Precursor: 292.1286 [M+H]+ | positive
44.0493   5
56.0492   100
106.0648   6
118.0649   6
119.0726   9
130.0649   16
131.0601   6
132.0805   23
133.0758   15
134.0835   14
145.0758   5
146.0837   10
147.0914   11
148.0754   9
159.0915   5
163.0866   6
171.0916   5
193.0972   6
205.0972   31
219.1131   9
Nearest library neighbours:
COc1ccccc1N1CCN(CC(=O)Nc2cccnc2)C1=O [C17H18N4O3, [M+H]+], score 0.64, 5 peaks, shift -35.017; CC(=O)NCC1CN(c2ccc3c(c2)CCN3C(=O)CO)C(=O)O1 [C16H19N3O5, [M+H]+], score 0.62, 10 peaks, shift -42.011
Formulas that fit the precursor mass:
C11H21ClF3NO2 (+0.1 ppm), C14H17N3O4 (-2.0 ppm), C9H17F4N3O3 (+2.5 ppm), C14H23ClFNS (-3.6 ppm); 11 CHNOPSFCl formulas within 5 ppm
What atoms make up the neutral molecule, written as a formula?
C14H17N3O4
Major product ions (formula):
205.0972 C11H13N2O2+, 132.0805 C9H10N+, 56.0492 C3H6N+
Number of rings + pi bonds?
8
Give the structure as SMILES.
NCC1CN(c2ccc(N3CCOCC3=O)cc2)C(=O)O1
Instrument:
Orbitrap ID-X
CE:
60% (normalized)
